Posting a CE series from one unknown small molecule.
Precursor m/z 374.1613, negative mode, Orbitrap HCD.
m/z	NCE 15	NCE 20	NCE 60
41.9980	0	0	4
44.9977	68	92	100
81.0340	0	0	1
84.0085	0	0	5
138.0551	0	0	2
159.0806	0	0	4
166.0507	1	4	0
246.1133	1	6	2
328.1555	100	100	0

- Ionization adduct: [M+HCOO]-
- Which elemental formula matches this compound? C19H23NO4
- Deduced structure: Cc1ccc(C(O)CNC(=O)C2(c3ccccc3)CCOCC2)o1
